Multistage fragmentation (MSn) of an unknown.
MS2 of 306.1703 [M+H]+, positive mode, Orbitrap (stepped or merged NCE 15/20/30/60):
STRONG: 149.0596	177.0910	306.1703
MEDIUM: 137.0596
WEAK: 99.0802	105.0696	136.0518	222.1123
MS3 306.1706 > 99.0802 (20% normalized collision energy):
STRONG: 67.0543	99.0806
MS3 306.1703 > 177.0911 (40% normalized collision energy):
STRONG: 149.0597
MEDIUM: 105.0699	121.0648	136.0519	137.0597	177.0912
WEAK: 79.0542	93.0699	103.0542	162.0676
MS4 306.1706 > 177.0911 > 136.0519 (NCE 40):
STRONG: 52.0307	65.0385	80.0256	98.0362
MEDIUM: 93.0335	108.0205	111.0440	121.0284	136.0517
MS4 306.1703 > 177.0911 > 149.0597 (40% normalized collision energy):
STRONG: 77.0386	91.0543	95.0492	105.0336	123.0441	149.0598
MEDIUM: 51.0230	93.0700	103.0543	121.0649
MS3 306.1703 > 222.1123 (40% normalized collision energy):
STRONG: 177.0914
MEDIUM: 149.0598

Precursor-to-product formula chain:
C17H24NO4+ -(C6H11NO2)-> C11H13O2+ -(C3H5)-> C8H8O2+
C17H24NO4+ -(C6H11NO2)-> C11H13O2+ -(C2H4)-> C9H9O2+
C17H24NO4+ -(C5H8O)-> C12H16NO3+
MolecularFormula:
C17H23NO4
What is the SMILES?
CC(C)(C(=O)NC1CCOCC1)c1ccc2c(c1)OCCO2
